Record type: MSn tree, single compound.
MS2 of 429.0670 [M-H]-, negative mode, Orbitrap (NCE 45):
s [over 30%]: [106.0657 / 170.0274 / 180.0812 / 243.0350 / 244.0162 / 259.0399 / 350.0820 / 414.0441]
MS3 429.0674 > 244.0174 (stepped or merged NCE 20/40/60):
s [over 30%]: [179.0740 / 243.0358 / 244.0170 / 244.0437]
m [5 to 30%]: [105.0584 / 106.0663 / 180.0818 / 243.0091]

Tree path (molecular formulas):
C21H18ClN2O4S- -(C8H11NO2S)-> C13H7ClNO2-
{"formula": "C21H19ClN2O4S", "name": "4-chloro-N-(4-methoxyphenyl)-3-(3-toluidinosulfonyl)benzamide", "smiles": "COc1ccc(NC(=O)c2ccc(Cl)c(S(=O)(=O)Nc3cccc(C)c3)c2)cc1"}
